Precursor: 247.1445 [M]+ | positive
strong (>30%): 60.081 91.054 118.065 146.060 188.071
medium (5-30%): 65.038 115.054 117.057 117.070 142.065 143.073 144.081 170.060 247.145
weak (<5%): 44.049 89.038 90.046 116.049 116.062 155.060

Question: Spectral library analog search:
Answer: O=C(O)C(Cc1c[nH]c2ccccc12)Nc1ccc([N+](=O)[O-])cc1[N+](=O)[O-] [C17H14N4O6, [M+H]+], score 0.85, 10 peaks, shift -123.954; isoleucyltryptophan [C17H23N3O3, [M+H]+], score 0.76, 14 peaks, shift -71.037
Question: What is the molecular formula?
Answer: C14H19N2O2+
Question: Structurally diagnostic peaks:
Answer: 60.081 = protonated trimethylamine
Question: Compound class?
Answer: Carboxylic acids and derivatives / Amino acids, peptides, and analogues
Question: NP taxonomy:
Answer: Alkaloids > Tryptophan alkaloids
Question: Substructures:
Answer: carboxylic acid, quaternary ammonium, benzene ring, indole
Question: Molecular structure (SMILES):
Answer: C[N+](C)(C)C(Cc1c[nH]c2ccccc12)C(=O)O
Question: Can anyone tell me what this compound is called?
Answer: Hypaphorine
Question: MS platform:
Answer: Orbitrap ID-X, MSn scans merged into one pseudo-MS2
Question: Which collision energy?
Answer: NCE 15/20/40/60 merged
